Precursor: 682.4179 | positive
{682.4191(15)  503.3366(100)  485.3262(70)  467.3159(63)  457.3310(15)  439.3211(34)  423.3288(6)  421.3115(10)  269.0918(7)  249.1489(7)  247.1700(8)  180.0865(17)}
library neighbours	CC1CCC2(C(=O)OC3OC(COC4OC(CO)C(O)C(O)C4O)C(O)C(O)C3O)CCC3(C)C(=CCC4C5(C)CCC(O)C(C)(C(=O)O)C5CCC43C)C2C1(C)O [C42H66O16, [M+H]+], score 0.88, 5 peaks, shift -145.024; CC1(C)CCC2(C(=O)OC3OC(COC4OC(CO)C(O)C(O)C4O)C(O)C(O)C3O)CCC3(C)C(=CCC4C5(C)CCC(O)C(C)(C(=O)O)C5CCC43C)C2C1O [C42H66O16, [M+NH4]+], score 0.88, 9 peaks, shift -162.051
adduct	[M+NH4]+
formula	C36H56O11
precursor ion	C36H60NO11+
class	Lipids and lipid-like molecules > Prenol lipids > Triterpenoids
smiles	CC1(C)CCC2(C(=O)OC3OC(CO)C(O)C(O)C3O)CCC3(C)C(=CCC4C5(C)CCC(O)C(C)(C(=O)O)C5CCC43C)C2C1O
name	Ilexhainanoside D
reported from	Ilex hainanensis
instrument	Orbitrap ID-X
collision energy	NCE 15
